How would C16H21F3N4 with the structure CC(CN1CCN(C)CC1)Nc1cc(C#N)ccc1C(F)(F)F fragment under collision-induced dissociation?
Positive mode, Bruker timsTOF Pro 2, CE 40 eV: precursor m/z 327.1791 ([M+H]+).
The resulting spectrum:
S [above 30% of base peak]: m/z 141.139 / 207.074 / 98.097 / 70.065 / 98.084 / 179.042
M [5-30%]: m/z 97.076 / 126.116 / 84.081 / 113.108 / 99.092
CCS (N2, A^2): 173.2
